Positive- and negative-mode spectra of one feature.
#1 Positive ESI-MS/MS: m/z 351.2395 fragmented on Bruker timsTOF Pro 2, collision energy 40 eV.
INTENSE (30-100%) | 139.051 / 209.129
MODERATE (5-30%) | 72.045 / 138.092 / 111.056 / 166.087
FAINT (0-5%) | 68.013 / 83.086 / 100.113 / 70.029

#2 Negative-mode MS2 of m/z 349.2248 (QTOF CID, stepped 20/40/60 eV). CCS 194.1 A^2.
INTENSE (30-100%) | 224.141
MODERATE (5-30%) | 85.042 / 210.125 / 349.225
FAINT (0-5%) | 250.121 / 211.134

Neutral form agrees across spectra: 350.2322 from 351.2395 as [M+H]+; 350.2321 from 349.2248 as [M-H]-.
Q: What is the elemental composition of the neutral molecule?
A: C18H30N4O3
Q: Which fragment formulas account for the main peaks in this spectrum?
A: from the [M-H]- precursor, 250.121 C12H16N3O3-, 224.141 C11H18N3O2-, 210.125 C10H16N3O2-, 85.042 C3H5N2O-
Q: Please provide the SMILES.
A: CCC(CC)c1cc(C(=O)NCCNC(=O)NC2CCCCC2)on1
